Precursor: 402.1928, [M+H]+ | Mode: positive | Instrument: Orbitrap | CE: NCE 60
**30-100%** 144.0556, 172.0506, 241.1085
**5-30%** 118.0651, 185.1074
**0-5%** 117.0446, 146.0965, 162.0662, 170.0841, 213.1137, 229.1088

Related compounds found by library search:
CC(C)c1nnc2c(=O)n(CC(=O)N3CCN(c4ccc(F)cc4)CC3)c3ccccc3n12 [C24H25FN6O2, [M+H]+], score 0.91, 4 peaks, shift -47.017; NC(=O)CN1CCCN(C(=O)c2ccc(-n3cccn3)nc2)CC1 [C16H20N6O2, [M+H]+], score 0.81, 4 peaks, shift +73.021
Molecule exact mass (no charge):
401.1852
Give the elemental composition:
C23H23N5O2
Major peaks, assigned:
241.1085 C13H13N4O+, 213.1137 C12H13N4+, 118.0651 C8H8N+
Structure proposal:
C(=O)(Cn1c(=O)c2nnc(CCC)n2c2ccccc21)N1CCCc2ccccc21
